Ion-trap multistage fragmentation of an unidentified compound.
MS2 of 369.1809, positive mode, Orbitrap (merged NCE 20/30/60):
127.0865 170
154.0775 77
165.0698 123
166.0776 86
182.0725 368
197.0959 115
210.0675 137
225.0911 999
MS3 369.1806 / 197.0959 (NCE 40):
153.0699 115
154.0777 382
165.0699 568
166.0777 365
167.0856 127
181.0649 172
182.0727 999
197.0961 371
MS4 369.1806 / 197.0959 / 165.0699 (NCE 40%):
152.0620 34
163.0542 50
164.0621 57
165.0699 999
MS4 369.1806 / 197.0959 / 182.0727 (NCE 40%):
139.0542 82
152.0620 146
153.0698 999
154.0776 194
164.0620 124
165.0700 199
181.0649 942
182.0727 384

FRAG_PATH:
C21H25N2O4+, minus C7H12N2O3 gives C14H13O+, minus CH4O gives C13H9+
C21H25N2O4+, minus C7H12N2O3 gives C14H13O+, minus CH3 gives C13H10O+
What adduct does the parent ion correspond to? [M+H]+
Neutral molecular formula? C21H24N2O4
Propose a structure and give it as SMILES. COc1ccc(-c2ccccc2C)c(C(=O)N2CC(O)C(CC(N)=O)C2)c1
